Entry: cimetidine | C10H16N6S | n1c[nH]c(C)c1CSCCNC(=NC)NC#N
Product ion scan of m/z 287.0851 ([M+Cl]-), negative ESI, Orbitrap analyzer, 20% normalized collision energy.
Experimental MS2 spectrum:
* 157.055 = 100
* 97.052 = 20
* 251.107 = 4
